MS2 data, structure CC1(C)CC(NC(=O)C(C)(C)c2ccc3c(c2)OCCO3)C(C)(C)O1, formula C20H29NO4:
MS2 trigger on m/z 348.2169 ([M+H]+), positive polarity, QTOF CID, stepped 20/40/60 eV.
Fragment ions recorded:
Abundant:
177.092 [C11H13O2+], 348.217 [C20H30NO4+]
Less abundant:
149.061 [C9H9O2+], 330.207 [C20H28NO3+], 222.113 [C12H16NO3+]
Low abundance:
109.102 [C8H13+], 137.060 [C8H9O2+], 274.145 [C16H20NO3+], 136.053 [C8H8O2+]
